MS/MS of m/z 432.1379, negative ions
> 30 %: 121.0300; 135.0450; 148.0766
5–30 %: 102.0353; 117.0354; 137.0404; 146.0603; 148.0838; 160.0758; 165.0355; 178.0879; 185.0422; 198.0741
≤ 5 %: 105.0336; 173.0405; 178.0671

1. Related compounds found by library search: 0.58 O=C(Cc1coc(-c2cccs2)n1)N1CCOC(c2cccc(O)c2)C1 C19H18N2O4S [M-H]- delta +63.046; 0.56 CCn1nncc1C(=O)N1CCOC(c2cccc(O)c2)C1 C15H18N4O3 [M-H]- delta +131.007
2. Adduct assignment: [M+HCOO]-
3. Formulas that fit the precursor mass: C20H19F2N3O3 (+0.6 ppm), C13H24F3N5OS2 (+5.8 ppm), C14H24ClF2N3O5 (+6.3 ppm), C25H19F2NO (-9.7 ppm), C21H17F4N3 (+9.9 ppm); 110 CHNOPSFCl formulas within 10 ppm
4. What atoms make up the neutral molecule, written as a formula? C20H19F2N3O3
5. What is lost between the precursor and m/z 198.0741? C11H10N2O4
6. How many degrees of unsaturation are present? 12
7. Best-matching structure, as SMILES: N#Cc1cccc(CNC(=O)N2CCOC(c3cccc(OC(F)F)c3)C2)c1
8. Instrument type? Bruker timsTOF Pro 2
9. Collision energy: 60 eV
10. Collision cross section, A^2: 198.9
